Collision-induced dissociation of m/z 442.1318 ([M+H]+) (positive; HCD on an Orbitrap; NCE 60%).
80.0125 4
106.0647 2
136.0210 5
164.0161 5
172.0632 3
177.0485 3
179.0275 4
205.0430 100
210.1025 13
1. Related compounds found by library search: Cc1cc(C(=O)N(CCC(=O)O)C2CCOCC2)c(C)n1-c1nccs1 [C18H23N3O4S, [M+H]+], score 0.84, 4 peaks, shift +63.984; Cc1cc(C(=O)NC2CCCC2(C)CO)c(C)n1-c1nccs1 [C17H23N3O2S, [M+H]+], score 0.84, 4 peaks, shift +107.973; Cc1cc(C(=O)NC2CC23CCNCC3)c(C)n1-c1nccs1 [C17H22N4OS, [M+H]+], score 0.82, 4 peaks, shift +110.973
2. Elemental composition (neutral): C24H19N5O2S
3. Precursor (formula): C24H20N5O2S+
4. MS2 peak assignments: 210.1025 C13H12N3+; 205.0430 C10H9N2OS+; 179.0275 C8H7N2OS+; 80.0125 C4H2NO+
5. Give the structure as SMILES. CC(C(=O)Nc1ccccc1-c1cn2ccccc2n1)n1nc(-c2cccs2)ccc1=O
